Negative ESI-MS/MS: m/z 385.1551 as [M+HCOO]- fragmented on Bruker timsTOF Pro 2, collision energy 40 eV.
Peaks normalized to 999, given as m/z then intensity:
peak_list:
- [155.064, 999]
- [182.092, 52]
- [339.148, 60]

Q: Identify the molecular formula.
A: C15H24N4O3S
Q: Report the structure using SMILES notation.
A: CCc1nc(C(C)NC(=O)NC2CCN(C(=O)OC)CC2)cs1
Q: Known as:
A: methyl 4-({[1-(2-ethyl-1,3-thiazol-4-yl)ethyl]carbamoyl}amino)piperidine-1-carboxylate
